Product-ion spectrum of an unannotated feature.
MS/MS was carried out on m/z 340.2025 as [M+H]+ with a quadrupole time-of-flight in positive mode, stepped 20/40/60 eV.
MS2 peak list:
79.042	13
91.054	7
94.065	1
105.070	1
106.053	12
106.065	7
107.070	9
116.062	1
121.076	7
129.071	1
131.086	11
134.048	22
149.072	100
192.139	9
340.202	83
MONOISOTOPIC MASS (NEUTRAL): 339.1947
Formula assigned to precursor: C20H26N3O2+
Major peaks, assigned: 192.139 C12H18NO+, 149.072 C8H9N2O+, 134.048 C7H6N2O+, 131.086 C10H11+, 106.065 C7H8N+, 106.053 C6H6N2+, 91.054 C7H7+, 79.042 C5H5N+
m/z 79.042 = C5H5N+
Product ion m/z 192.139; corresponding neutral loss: C8H8N2O
Hallmark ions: 91.054 = benzyl/tropylium
Which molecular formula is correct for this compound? C20H25N3O2
Rings/DBs: 10
Substructures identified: urea, benzene ring, pyridine, morpholine
Suggested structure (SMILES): CC(NC(=O)N1CCOC(CCc2ccccc2)C1)c1ccncc1
